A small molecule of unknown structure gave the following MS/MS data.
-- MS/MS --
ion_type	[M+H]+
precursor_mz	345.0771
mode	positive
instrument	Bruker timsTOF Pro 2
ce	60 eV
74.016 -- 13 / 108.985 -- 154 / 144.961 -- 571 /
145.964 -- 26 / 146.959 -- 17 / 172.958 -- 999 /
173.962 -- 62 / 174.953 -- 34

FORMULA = C15H18Cl2N2O3
SMILES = O=C(O)CCCN1CCN(C(=O)c2c(Cl)cccc2Cl)CC1
NAME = 4-[4-(2,6-dichlorobenzoyl)piperazin-1-yl]butanoic acid
